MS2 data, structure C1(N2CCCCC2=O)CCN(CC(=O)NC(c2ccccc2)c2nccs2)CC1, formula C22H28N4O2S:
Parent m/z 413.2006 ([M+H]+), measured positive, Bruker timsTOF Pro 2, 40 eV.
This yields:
96.081   31, 98.097   3, 138.092   2, 152.108   100, 166.123   7, 174.038   64, 176.033   4, 195.150   49, 231.059   3, 413.201   2
